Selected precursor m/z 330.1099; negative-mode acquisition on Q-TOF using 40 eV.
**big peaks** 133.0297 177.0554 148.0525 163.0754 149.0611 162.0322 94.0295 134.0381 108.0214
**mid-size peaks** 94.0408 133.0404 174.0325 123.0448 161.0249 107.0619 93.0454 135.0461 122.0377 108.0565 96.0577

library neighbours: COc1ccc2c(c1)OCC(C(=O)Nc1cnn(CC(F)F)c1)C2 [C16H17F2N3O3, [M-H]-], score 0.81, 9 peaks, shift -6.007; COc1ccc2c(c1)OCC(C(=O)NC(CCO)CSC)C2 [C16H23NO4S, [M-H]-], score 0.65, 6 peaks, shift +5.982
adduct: [M-H]-
candidate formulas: C16H17N3O5 (+1.1 ppm), C11H26ClN3O2S2 (+5.1 ppm), C8H20Cl2FN9 (-9.4 ppm); 59 CHNOPSFCl formulas within 10 ppm
formula: C16H17N3O5
smiles: COc1ccc2c(c1)OCC(C(=O)Nc1cnn(CC(=O)O)c1)C2
